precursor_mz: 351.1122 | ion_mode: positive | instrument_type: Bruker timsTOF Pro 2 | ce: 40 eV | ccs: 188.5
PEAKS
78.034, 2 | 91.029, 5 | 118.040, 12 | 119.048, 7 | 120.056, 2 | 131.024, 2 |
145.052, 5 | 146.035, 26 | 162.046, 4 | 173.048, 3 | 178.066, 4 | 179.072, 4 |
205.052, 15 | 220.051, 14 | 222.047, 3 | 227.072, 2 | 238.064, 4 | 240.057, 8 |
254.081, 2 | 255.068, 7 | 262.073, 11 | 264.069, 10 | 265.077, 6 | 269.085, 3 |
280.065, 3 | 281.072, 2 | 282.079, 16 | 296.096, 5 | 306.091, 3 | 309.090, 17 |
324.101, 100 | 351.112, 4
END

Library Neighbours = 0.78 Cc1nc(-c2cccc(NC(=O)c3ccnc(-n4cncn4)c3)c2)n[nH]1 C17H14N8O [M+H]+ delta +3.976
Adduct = [M+H]+
Formula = C16H11FN8O
Fragments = 282.079 C14H9FN5O+, 264.069 C14H7FN5+, 262.073 C14H8N5O+, 205.052 C9H6FN4O+, 179.072 C8H8FN4+, 173.048 C8H5N4O+, 162.046 C8H5FN3+, 91.029 C5H3N2+
Smiles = O=C(Nc1ccc(F)c(-c2nc[nH]n2)c1)c1ccnc(-n2cncn2)c1
